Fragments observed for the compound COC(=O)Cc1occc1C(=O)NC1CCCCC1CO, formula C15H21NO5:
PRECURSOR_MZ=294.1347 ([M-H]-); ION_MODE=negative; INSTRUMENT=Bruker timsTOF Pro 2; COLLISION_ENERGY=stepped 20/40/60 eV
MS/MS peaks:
strong (>30%): 262.109
medium (5-30%): 79.018 134.027 150.020
weak (<5%): 105.021 105.024 122.023 124.040 149.011 294.129
